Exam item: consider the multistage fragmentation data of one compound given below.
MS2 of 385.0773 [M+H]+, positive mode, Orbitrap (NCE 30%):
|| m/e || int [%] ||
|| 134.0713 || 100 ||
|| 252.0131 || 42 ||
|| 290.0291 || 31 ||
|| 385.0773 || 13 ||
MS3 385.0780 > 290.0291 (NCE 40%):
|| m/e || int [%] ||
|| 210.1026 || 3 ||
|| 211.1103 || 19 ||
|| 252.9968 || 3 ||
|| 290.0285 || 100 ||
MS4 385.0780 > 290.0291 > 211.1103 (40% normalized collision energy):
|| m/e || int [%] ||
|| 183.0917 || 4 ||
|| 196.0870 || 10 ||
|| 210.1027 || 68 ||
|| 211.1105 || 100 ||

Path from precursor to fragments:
C17H18BrN6+ -(C4H5N3)-> C13H13BrN3+ -(Br)-> C13H13N3+
- Formula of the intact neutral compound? C17H17BrN6
- Structure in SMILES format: Cc1nc2nc(NC3CN(c4cnccn4)C3)ccc2c(C)c1Br
